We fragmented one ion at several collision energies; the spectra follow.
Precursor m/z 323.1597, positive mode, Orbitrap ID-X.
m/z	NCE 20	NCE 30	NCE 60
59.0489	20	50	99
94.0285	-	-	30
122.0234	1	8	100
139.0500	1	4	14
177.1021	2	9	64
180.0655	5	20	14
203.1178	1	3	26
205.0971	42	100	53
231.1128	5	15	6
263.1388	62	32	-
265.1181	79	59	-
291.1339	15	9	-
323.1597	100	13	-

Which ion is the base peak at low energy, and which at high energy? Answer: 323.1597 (C16H23N2O5+) and 122.0234 (C6H4NO2+), respectively.
- Which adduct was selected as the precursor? [M+H]+
- Main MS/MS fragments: 291.1339 C15H19N2O4+, 265.1181 C13H17N2O4+, 263.1388 C14H19N2O3+, 231.1128 C13H15N2O2+, 205.0971 C11H13N2O2+, 203.1178 C12H15N2O+, 180.0655 C9H10NO3+, 177.1021 C10H13N2O+
- Deduce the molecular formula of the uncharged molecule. C16H22N2O5
- What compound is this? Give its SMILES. COCCOc1cc(C(=O)NC2(C(=O)OC)CCCC2)ccn1
